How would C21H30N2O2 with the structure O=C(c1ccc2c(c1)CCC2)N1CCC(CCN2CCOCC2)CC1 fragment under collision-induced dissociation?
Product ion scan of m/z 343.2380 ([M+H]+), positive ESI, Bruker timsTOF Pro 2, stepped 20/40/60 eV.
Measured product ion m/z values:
mz,intensity
91.0544,7
115.0547,17
117.0704,27
145.0654,100
343.2388,56
Collision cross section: 185.1
